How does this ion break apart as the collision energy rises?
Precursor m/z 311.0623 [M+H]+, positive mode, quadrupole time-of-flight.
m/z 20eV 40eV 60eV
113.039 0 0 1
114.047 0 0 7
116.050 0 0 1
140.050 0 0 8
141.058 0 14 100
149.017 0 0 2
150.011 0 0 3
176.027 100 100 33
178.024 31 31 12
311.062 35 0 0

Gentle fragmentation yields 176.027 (C10H7ClN+) as the main ion, while stronger fragmentation makes 141.058 (C10H7N+) the main ion.
- Assign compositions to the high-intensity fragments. 176.027 C10H7ClN+, 141.058 C10H7N+
- Empirical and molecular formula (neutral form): C14H15ClN2O2S
- Which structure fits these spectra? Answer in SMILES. O=S1(=O)CCC(NCc2ccc(Cl)c3cccnc23)C1
